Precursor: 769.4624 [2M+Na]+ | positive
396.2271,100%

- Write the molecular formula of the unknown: C21H31N3O3
- Parent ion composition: C42H62N6NaO6+
- MS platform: Bruker timsTOF Pro 2
- Which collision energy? 40 eV
- CCS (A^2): 286.7
